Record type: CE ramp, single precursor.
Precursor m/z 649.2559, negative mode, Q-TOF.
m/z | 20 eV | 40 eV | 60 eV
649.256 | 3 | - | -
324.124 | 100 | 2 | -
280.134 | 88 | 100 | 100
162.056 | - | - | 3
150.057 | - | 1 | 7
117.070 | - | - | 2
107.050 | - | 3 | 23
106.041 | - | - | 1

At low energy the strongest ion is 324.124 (C19H18NO4-), but at high energy 280.134 (C18H18NO2-) outgrows it.
1. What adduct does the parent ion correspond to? [2M-H]-
2. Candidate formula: C19H19NO4
3. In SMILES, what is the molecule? O=C(Cc1ccc(O)cc1)N1CCC(C(=O)O)(c2ccccc2)C1
